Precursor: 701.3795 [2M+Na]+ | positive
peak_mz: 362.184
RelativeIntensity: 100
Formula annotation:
C20H25N3O2
Instrument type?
Bruker timsTOF Pro 2
Energy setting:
20 eV
CCS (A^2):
260.0
